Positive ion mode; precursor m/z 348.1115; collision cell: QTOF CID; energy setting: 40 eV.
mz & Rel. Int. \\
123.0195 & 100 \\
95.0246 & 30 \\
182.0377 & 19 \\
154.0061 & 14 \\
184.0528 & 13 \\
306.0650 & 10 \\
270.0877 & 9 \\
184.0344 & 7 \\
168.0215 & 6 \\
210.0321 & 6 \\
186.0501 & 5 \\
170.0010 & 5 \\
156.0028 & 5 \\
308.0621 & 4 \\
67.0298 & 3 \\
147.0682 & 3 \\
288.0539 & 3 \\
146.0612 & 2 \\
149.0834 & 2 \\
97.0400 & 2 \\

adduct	[M+H]+
candidate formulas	C17H18ClN3O3 (+1.6 ppm), C11H23Cl2N3O5 (+7.9 ppm), C22H18ClNO (-10.0 ppm); 84 CHNOPSFCl formulas within 10 ppm
formula	C17H18ClN3O3
smiles	CCCn1nc(C(=O)N2CC(C)Oc3c(Cl)cccc32)ccc1=O
